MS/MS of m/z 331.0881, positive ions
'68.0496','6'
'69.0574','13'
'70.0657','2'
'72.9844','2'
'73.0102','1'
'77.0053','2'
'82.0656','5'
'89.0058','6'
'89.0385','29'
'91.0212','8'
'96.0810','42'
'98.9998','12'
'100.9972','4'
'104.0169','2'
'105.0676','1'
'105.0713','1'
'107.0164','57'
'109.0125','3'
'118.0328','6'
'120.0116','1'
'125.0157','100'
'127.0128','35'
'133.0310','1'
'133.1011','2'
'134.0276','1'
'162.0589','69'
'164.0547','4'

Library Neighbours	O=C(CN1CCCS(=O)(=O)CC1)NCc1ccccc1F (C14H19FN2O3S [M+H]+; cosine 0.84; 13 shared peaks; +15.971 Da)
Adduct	[M+H]+
Formula	C14H19ClN2O3S
Groups	amide; sulfone; tertiary amine; benzene ring; aryl chloride
Smiles	O=C(CN1CCCS(=O)(=O)CC1)NCc1ccc(Cl)cc1
Instrument	Bruker timsTOF Pro 2
Collision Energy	60 eV
Ccs	181.9
